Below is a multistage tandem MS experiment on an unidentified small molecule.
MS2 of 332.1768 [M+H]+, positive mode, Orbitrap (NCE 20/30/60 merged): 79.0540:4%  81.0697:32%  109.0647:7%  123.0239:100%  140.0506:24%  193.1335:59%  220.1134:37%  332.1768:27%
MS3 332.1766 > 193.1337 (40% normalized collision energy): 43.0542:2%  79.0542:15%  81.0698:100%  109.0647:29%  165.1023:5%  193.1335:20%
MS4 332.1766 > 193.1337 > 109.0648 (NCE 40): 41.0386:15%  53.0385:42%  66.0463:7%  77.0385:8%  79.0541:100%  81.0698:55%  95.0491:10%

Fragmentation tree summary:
C18H23FN3O2+ -(C7H6FNO)-> C11H17N2O+ -(C4H8N2)-> C7H9O+
FORMULA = C18H22FN3O2
SMILES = CC(C)c1noc(C2(NC(=O)c3ccccc3F)CCCCC2)n1
NAME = 2-FLUORO-N-{1-[3-(PROPAN-2-YL)-1,2,4-OXADIAZOL-5-YL]CYCLOHEXYL}BENZAMIDE
